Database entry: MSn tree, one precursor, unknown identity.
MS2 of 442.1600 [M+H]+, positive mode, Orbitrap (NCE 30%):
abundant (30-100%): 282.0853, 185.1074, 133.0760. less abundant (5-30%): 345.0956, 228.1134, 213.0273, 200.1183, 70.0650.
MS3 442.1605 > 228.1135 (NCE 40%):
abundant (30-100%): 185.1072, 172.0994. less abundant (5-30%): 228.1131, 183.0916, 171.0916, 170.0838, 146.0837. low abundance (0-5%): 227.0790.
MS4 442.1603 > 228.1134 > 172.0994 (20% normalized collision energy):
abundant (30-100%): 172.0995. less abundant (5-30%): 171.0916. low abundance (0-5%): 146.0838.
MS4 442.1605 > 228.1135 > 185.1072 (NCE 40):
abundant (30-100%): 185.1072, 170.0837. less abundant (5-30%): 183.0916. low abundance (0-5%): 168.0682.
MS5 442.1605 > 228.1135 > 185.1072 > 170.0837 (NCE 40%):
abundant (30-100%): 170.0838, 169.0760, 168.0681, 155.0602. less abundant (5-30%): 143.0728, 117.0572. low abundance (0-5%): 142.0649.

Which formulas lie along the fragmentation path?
C21H19F3N7O+ -(C8H5F3N4)-> C13H14N3O+ -(C2H2NO)-> C11H12N2+
C21H19F3N7O+ -(C8H5F3N4)-> C13H14N3O+ -(CHNO)-> C12H13N2+ -(CH3)-> C11H10N2+
Formula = C21H18F3N7O
Smiles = c1cc2nc(C3CCCN3C(=O)c3cn(-c4ccc(C(F)(F)F)cn4)nn3)[nH]c2cc1C
